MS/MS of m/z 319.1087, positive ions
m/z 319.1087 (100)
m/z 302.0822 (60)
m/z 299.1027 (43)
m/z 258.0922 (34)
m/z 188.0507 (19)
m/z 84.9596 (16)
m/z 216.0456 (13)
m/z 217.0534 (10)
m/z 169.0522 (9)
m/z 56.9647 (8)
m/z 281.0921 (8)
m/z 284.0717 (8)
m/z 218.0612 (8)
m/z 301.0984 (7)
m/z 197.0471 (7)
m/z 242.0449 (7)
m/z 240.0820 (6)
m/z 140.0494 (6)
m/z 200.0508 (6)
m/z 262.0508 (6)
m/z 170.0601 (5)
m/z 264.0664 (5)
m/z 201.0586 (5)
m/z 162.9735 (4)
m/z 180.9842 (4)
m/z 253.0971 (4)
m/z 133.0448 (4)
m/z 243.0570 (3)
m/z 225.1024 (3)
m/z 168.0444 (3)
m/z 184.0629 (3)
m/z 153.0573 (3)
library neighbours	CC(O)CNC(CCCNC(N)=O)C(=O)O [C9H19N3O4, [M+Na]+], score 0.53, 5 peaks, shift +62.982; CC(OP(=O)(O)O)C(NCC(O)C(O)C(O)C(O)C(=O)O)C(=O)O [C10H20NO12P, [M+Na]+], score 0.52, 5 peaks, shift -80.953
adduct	[M+H]+
neutral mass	318.1016
formula	C16H15FN2O4
class	Quinolines and derivatives / Quinoline carboxylic acids
groups	carboxylic acid, primary amine, benzene ring, pyridine, aryl fluoride
name	Pazufloxacin
smiles	CC1COc2c(C3(N)CC3)c(F)cc3c(=O)c(C(=O)O)cn1c23
instrument	Orbitrap ID-X, MSn scans merged into one pseudo-MS2
collision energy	merged NCE 20/30/40/45/60
